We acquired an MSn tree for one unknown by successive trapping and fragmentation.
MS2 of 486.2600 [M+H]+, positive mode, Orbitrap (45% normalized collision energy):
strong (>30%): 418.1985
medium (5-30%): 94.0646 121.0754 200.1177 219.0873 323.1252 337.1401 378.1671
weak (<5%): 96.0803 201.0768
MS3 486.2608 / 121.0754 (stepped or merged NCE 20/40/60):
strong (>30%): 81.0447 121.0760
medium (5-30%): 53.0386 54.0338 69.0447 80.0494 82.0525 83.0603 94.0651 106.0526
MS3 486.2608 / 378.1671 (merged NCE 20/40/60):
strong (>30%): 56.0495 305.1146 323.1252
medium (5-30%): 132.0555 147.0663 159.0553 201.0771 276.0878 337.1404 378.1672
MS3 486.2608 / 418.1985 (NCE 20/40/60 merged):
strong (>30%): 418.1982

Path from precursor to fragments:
C27H32N7O2+, minus C20H23N5O2 gives C7H9N2+
C27H32N7O2+, minus C8H12 gives C19H20N7O2+
C27H32N7O2+, minus C5H8 gives C22H24N7O2+
- Based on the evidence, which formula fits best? C27H31N7O2
- Structure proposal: c1(Nc2ncc3c(C)c(C(C)=O)c(=O)n(C4CCCC4)c3n2)ccc(N2CCN(CC#C)CC2)cn1
- What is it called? Palbociclib-propargyl
